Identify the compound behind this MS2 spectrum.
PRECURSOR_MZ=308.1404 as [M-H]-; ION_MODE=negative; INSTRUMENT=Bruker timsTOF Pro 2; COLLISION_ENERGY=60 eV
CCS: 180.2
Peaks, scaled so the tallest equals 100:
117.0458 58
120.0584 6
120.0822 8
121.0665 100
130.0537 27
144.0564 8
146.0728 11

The [M-H]- assignment implies a neutral mass of 308.1404 + 1.0073 = 309.1477 Da.
Elemental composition C18H19N3O2 (-0.2 ppm, RDBE 11), picked from 27 formulas within 10 ppm.
Assign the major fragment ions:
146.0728 C8H8N3-, loss of C10H10O2
130.0537 C8H6N2-, loss of C10H12NO2
121.0665 C8H9O-, loss of C10H9N3O
120.0822 C8H10N-, loss of C10H8N2O2
117.0458 C7H5N2-, loss of C11H13NO2
Solution: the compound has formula C18H19N3O2 and SMILES c1ccc(C)c(OCC(=O)NCc2nc3ccccc3[nH]2)c1C.
